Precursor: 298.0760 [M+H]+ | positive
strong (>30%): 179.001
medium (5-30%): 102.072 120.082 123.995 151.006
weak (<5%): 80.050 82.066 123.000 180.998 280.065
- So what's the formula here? C13H13ClFN3O2
- Annotated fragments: 120.082 C5H11FNO+; 102.072 C5H9FN+; 82.066 C5H8N+
- Canonical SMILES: O=C(c1n[nH]c2ccc(Cl)cc12)N1CC(F)CC1CO
- Instrument: Bruker timsTOF Pro 2
- Which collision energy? 40 eV
- CCS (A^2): 165.6
